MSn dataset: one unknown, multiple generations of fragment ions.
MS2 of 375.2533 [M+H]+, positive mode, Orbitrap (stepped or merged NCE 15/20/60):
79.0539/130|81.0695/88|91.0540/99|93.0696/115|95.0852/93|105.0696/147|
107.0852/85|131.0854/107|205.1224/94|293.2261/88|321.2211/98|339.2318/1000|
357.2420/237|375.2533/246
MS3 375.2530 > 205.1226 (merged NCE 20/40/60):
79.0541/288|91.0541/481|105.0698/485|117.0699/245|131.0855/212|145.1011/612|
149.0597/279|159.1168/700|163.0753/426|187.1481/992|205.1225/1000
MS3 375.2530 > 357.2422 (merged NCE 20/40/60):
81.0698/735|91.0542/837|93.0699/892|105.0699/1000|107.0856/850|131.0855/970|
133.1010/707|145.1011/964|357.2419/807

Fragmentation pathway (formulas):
C23H35O4+ -(C10H18O2)-> C13H17O2+
C23H35O4+ -(H2O)-> C23H33O3+
FORMULA	C23H34O4
CLASS	Steroid lactones
SMILES	CC12CCC(O)CC1CCC1C2CCC2(C)C(C3=CC(=O)OC3)CCC12O
NAME	Uzarigenin
MAIN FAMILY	Apocynaceae
